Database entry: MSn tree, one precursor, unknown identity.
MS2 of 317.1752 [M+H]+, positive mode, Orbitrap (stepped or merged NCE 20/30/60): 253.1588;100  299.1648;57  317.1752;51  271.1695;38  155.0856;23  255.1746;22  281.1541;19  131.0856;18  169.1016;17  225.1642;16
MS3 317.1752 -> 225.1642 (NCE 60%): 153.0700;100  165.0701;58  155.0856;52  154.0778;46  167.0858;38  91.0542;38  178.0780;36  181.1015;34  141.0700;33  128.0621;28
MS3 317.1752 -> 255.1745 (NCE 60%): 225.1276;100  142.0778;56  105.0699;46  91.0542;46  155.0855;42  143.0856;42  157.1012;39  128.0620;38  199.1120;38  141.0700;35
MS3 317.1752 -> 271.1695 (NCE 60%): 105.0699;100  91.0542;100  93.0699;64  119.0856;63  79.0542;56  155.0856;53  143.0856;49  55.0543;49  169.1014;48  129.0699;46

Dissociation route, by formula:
C19H25O4+ -(C2H4O4)-> C17H21+
C19H25O4+ -(CH2O3)-> C18H23O+
C19H25O4+ -(CH2O2)-> C18H23O2+
Predicted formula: C19H24O4. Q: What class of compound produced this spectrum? Carboxylic acids and derivatives / Dicarboxylic acids and derivatives. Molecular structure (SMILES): C=CC1(C)C=C2C(=O)OC(=O)C3=C(CCCC3(C)C)C2(O)CC1.
